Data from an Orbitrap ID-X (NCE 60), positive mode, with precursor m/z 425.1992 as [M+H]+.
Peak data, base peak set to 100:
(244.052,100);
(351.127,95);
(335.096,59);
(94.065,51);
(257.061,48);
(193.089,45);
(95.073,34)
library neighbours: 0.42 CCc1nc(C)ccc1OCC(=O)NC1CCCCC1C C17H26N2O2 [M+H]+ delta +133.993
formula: C25H29ClN2O2
fragments: 351.127 C21H20ClN2O+, 335.096 C20H16ClN2O+, 244.052 C14H11ClNO+
groups: methoxy, benzene ring, pyrazole, aryl chloride
smiles: COc1ccccc1-n1nc(C2CC(C)(C)OC(C)(C)C2)cc1-c1ccc(Cl)cc1
name: Cav 2.2 blocker 1
